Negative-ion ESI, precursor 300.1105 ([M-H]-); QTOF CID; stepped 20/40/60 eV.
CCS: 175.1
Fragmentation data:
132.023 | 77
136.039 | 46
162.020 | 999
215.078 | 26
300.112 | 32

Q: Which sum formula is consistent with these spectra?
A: C14H15N5O3
Q: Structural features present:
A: amide, nitro, benzene ring, pyrimidine
Q: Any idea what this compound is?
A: N-[4-(dimethylamino)pyrimidin-5-yl]-2-(4-nitrophenyl)acetamide
Q: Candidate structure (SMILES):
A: N(C(=O)Cc1ccc([N+](=O)[O-])cc1)c1cncnc1N(C)C
